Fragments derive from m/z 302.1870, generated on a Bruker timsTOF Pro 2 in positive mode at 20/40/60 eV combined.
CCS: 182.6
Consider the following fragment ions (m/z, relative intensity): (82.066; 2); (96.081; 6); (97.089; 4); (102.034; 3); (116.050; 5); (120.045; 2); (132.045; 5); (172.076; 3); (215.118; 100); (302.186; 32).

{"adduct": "[M+H]+", "formula": "C17H23N3O2", "smiles": "CN(C)C(=O)CCN1CCC(Oc2cccc(C#N)c2)CC1"}
